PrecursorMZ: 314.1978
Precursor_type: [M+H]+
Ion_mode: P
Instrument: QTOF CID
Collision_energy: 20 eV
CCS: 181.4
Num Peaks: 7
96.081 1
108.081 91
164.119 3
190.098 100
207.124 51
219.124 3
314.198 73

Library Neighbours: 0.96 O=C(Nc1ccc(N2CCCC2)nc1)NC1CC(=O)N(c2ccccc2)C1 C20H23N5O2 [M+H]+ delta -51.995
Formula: C17H23N5O
Rdbe: 9
Smiles: Cc1ccc(CNC(=O)Nc2ccc(N3CCCC3)nc2)n1C
